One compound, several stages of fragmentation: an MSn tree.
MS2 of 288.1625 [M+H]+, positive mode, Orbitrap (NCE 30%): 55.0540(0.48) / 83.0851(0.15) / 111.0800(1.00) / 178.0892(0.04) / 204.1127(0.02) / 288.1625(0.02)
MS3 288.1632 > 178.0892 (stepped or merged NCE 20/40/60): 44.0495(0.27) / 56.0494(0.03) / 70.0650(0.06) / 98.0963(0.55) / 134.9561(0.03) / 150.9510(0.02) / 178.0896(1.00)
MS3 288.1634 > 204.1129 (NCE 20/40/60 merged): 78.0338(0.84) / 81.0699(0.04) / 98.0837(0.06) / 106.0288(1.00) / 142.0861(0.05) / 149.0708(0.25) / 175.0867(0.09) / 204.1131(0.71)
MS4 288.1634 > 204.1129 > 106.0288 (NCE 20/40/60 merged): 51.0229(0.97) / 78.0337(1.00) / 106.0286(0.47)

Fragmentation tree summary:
C14H26NO3S+ -(C7H10O)-> C7H16NO2S+
Question: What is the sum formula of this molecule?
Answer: C14H25NO3S
Question: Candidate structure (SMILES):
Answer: C1CC(S(C)(=O)=O)CCCN1C(=O)C1(CCC)CC1
